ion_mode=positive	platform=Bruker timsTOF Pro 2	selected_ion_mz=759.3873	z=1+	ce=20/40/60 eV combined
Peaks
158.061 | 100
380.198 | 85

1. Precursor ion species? [2M+H]+
2. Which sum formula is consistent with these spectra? C22H25N3O3
3. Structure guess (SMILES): c1ccc2c(c1)c(C(=O)N1CCC(NC(=O)c3cc(C)oc3C)CC1)cn2C
